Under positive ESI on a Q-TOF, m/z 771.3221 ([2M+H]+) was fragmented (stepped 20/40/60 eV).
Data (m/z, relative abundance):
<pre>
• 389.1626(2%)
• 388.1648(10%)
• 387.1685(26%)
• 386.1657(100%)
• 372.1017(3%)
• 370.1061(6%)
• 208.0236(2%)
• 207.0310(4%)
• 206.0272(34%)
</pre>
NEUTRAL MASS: 385.1572
FORMULA: C19H23N5O2S
SMILES: C1CCc2nnc(CN(C)C(=O)c3sc(-c4ccc(C)o4)nc3C)n2CC1
